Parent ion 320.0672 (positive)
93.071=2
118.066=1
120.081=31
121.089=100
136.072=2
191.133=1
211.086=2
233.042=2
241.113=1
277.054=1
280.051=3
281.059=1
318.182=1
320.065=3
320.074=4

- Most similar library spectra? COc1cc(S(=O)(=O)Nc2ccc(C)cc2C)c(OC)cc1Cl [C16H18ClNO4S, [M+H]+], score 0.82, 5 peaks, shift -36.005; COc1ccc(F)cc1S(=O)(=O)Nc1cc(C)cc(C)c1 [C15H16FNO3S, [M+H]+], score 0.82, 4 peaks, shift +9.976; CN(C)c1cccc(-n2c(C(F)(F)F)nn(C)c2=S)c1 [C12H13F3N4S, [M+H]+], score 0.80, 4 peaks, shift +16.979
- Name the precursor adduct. [M+H]+
- Suggest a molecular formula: C12H12F3N3O2S
- Which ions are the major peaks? 121.089 C8H11N+
- Degrees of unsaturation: 7
- Detected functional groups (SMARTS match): aniline nitrogen, sulfonamide, benzene ring, pyrazole, trifluoromethyl
- What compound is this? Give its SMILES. Cc1ccc(C)c(NS(=O)(=O)c2c[nH]nc2C(F)(F)F)c1
- Which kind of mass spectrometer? Bruker timsTOF Pro 2
- Which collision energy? 20 eV
- Collision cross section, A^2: 172.7
